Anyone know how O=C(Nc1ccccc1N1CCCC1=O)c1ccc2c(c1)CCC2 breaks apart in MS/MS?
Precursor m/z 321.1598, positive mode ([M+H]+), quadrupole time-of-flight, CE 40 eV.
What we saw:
#M/Z,height,label
145.065,1.000,C10H9O+
117.070,0.261,C9H9+
115.055,0.095,C9H7+
159.092,0.037,C10H11N2+
91.054,0.036,C7H7+
